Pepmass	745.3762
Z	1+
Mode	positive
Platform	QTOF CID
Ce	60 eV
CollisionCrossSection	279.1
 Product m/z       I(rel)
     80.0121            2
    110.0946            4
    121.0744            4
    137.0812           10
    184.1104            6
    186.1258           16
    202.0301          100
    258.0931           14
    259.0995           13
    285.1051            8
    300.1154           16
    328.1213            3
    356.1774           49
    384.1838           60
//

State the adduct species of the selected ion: [2M+Na]+. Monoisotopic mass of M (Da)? 361.1936. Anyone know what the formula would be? C18H27N5OS. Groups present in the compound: amide, thioether, benzene ring. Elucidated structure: CC(C)Cn1nnnc1SCC(=O)N(Cc1ccccc1)C(C)(C)C.
